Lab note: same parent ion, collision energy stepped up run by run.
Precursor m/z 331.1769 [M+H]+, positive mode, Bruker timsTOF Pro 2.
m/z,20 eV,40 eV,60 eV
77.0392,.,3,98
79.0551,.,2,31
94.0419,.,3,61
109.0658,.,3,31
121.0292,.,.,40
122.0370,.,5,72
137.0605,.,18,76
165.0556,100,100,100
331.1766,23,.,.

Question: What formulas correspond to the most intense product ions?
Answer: 165.0556 C9H9O3+, 137.0605 C8H9O2+, 121.0292 C7H5O2+, 109.0658 C7H9O+, 94.0419 C4H4N3+, 79.0551 C6H7+, 77.0392 C6H5+
Question: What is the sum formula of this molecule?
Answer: C17H22N4O3
Question: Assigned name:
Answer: 1-(3,4-dimethoxybenzoyl)-2-(5-methyl-1H-1,2,4-triazol-3-yl)piperidine
Question: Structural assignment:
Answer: COc1ccc(C(=O)N2CCCCC2c2n[nH]c(C)n2)cc1OC
